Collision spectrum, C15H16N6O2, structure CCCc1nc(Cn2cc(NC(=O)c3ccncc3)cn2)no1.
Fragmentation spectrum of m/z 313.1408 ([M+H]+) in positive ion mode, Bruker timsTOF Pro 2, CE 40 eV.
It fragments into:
<productMz>70.0659 78.0358 106.0293 106.0632 145.0615 172.0500 173.0570 189.0845 190.0754 201.0764 226.0852 243.0959</productMz>
<h>8 64 100 26 38 43 78 72 38 74 43 53</h>
<assignment>"" "C5H4N+" "C6H4NO+" "" "" "C9H6N3O+" "" "" "" "C10H9N4O+" "" ""</assignment>
CCS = 266.4
